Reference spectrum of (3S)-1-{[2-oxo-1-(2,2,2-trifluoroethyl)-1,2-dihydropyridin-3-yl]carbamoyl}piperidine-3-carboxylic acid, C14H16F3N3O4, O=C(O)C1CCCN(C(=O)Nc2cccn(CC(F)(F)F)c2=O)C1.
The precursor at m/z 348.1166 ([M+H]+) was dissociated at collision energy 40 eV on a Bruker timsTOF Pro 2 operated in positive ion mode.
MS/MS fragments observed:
219.0383 100 C8H6F3N2O2+
84.0809 28 C5H10N+
130.0867 18 C6H12NO2+
199.0322 16
128.0714 16 C6H10NO2+
112.0762 13 C6H10NO+
193.0593 12 C7H8F3N2O+
163.0486 7 C6H6F3N2+
191.0424 2 C7H6F3N2O+
